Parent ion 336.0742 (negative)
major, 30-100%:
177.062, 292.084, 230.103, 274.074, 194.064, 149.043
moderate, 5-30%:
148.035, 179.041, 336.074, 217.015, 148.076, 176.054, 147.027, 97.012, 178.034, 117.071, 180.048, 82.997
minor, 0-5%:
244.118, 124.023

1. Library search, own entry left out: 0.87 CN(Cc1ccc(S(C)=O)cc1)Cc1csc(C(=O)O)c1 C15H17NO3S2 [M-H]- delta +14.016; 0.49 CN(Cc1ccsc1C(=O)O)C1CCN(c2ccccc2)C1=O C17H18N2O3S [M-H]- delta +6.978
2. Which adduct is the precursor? [M-H]-
3. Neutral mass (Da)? 337.0806
4. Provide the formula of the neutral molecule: C16H19NO3S2
5. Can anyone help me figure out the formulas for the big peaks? 292.084 C15H18NOS2-; 230.103 C14H16NS-; 177.062 C10H11NS-
6. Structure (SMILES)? CC(c1ccc(S(C)=O)cc1)N(C)Cc1csc(C(=O)O)c1
7. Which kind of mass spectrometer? Bruker timsTOF Pro 2
8. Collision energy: stepped 20/40/60 eV
9. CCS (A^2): 175.6
